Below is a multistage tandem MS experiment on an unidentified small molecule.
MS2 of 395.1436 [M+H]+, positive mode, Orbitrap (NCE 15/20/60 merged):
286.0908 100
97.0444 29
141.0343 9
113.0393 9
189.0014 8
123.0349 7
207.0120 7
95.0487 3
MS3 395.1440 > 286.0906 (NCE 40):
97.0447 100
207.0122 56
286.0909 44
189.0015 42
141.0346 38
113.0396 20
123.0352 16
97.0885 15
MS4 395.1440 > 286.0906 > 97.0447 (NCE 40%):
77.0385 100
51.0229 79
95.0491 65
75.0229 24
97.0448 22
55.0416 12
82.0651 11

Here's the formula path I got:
C19H24FN2O4S+ -(C6H7NO)-> C13H17FNO3S+ -(C7H11NO3S)-> C6H6F+
{"formula": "C19H23FN2O4S", "smiles": "COc1ccc(F)cc1S(=O)(=O)N1CCC(COc2ncccc2C)CC1"}
